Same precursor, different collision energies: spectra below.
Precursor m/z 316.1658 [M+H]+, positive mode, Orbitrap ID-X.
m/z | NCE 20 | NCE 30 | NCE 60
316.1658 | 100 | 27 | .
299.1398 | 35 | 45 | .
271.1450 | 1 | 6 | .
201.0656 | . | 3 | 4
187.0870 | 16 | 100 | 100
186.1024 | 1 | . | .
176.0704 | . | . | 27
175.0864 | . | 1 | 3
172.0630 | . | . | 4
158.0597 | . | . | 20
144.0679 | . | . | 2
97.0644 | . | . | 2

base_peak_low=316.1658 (C17H22N3O3+); base_peak_high=187.0870 (C11H11N2O+)
Q: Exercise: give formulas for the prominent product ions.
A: 299.1398 C17H19N2O3+; 187.0870 C11H11N2O+; 158.0597 C10H8NO+
Q: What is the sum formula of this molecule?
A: C17H21N3O3
Q: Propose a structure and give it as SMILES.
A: COc1ccc2ccc(NCC3(C(N)=O)CCOCC3)nc2c1
